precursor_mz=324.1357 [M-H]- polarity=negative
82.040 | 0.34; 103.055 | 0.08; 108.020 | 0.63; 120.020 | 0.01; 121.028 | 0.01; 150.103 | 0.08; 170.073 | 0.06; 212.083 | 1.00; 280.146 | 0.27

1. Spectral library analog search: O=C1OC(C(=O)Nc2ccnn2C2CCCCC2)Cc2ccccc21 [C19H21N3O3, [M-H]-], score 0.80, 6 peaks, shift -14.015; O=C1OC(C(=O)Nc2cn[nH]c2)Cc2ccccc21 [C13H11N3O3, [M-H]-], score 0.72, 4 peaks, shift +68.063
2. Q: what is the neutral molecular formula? C18H19N3O3
3. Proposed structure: O=C1OC(C(=O)Nc2ccnn2C2CCCC2)Cc2ccccc21
4. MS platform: Bruker timsTOF Pro 2
5. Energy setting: 40 eV
6. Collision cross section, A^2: 175.4
